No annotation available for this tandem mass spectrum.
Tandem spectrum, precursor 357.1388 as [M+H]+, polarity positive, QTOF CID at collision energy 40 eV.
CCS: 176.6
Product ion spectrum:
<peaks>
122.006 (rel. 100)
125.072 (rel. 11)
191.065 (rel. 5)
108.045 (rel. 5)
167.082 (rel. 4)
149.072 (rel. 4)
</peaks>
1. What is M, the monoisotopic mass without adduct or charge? 356.1307
2. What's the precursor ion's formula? C18H21N4O2S+
3. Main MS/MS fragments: 191.065 C10H11N2S+, 167.082 C8H11N2O2+, 125.072 C6H9N2O+, 122.006 C6H4NS+, 108.045 C6H6NO+
4. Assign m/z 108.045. C6H6NO+
5. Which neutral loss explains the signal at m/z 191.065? C8H10N2O2
6. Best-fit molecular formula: C18H20N4O2S
7. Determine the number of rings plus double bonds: 11
8. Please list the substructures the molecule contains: amide; tertiary amine; nitrile; pyridine; pyrrolidine; thiophene
9. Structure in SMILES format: CC(=O)NCc1cc(OC2CCN(Cc3cc(C#N)cs3)C2)ccn1
